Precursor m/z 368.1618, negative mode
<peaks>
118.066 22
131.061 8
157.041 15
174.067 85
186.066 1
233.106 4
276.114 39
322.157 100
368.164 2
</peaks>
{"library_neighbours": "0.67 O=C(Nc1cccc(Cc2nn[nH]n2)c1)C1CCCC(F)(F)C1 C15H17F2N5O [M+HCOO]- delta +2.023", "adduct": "[M+HCOO]-", "formula": "C19H21N3O2", "name": "3-[(3-cyanophenyl)methyl]-1-(2-ethoxy-2-phenylethyl)urea", "smiles": "CCOC(CNC(=O)NCc1cccc(C#N)c1)c1ccccc1", "instrument": "Bruker timsTOF Pro 2", "collision_energy": "20 eV", "ccs": "192.9"}
